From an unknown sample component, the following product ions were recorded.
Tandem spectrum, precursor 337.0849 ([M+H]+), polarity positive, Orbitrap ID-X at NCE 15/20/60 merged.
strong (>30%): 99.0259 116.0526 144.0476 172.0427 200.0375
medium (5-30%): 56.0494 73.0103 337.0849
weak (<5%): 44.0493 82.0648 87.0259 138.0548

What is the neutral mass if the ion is [M+H]+? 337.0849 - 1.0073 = 336.0776 Da.
5 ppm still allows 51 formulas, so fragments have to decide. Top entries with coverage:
C13H18F2N2O2S2 -0.5 ppm, 100%
C15H16N2O5S -1.1 ppm, 100%
C10H17ClN6O3S +1.4 ppm, 100%
C9H17N6O4PS +2.0 ppm, 100%
C16H17FN2OS2 +2.9 ppm, 99%
Candidate C15H16N2O5S preferred (-1.1 ppm, RDBE 9); candidates such as C13H18F2N2O2S2 achieve the same coverage only with more heteroatom kinds.
Assign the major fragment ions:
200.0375 C8H10NO3S+, loss of C7H7NO2
172.0427 C7H10NO2S+, loss of C8H7NO3
144.0476 C6H10NOS+, loss of C9H7NO4
138.0548 C7H8NO2+, loss of C8H9NO3S
116.0526 C5H10NS+, loss of C10H7NO5
99.0259 C5H7S+, loss of C10H10N2O5
87.0259 C4H7S+, loss of C11H10N2O5
73.0103 C3H5S+, loss of C12H12N2O5
56.0494 C3H6N+, loss of C12H11NO5S
Substructures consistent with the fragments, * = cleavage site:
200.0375 *C(=O)CN1C(=O)C(C)SC(C)C1=O
172.0427 *CN1C(=O)C(C)SC(C)C1=O
138.0548 *Nc1ccc2c(c1)OCO2
87.0259 *C(C)SC(*)C
Solution: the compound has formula C15H16N2O5S and SMILES CC1SC(C)C(=O)N(CC(=O)Nc2ccc3c(c2)OCO3)C1=O.
Record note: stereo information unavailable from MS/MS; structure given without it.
